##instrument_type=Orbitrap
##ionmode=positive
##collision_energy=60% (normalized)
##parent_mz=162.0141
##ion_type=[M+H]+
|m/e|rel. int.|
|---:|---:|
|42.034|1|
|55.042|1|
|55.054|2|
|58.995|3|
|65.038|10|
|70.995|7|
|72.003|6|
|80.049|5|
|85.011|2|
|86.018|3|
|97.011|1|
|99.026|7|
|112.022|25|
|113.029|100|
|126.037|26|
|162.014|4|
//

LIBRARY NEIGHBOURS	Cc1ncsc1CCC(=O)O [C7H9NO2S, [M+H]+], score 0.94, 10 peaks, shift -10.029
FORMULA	C6H8ClNS
PRECURSOR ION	C6H9ClNS+
CLASS	Azoles / Thiazoles
GROUPS	thiazole
SMILES	Cc1ncsc1CCCl
NAME	Clomethiazole
